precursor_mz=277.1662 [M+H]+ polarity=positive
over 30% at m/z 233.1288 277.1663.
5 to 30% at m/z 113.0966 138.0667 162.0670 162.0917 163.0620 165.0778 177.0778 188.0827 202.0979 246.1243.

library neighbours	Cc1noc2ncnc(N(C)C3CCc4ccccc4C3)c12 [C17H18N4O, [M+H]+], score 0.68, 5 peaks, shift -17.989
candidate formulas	C14H20N4O2 (+1.1 ppm), C14H28OS2 (+2.8 ppm), C9H21ClN8 (+4.2 ppm), C13H25ClN2O2 (-5.5 ppm), C12H19F3N4 (+9.9 ppm); 9 CHNOPSFCl formulas within 10 ppm
formula	C14H20N4O2
fragments	246.1243 C13H16N3O2+; 202.0979 C11H12N3O+; 165.0778 C7H9N4O+; 163.0620 C7H7N4O+; 162.0670 C8H8N3O+
rdbe	7
groups	pyrimidine
smiles	Cc1noc2ncnc(N(C)CCC3CCOCC3)c12
instrument	Bruker timsTOF Pro 2
collision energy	stepped 20/40/60 eV
ccs	168.5
